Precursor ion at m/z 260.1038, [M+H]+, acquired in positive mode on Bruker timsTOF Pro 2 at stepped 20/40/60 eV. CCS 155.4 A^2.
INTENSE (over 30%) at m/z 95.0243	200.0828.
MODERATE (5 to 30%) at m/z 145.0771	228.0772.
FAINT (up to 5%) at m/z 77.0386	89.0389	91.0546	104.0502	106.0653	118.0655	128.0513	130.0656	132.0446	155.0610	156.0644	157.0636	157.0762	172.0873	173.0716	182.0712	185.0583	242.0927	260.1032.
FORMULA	C13H13N3O3
NAME	methyl 2-[3-(1H-pyrazole-3-amido)phenyl]acetate
SMILES	COC(=O)Cc1cccc(NC(=O)c2cc[nH]n2)c1
